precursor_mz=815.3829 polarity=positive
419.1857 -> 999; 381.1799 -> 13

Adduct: [2M+Na]+
Formula: C22H25FN4O2
Instrument: Bruker timsTOF Pro 2
Collision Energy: 60 eV
Ccs: 269.7
